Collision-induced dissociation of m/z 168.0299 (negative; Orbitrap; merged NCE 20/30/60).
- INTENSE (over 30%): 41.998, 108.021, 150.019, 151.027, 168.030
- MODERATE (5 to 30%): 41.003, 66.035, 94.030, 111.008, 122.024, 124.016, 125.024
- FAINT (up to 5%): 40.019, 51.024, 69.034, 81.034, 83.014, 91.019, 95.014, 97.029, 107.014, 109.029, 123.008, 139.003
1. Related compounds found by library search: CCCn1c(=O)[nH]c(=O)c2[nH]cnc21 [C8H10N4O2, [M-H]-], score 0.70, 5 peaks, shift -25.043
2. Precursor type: [M-H]-
3. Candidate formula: C7H7NO4
4. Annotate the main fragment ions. 151.027 C7H5NO3-; 150.019 C7H4NO3-; 122.024 C6H4NO2-; 108.021 C6H4O2-; 41.998 CNO-
5. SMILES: O=C(NO)c1ccc(O)c(O)c1
6. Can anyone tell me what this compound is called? Didox
